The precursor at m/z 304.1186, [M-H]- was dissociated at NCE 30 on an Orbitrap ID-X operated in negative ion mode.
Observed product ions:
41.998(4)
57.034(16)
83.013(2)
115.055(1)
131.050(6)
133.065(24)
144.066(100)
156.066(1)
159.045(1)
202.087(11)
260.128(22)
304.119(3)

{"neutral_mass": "305.1263", "diagnostic_ions": "41.998 = cyanate", "formula": "C16H19NO5", "groups": "carboxylic acid, amide, benzene ring, morpholine", "smiles": "O=C(C1OCCc2ccccc21)N1CCOCC1CC(=O)O"}
